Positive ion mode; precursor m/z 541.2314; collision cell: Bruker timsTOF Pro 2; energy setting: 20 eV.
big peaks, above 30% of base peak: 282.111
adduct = [2M+Na]+
neutral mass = 259.1208
formula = C15H17NO3
fragments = 282.111 C15H17NNaO3+
